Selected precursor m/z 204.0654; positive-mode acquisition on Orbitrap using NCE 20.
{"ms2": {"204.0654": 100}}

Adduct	[M+H]+
Formula	C11H9NO3
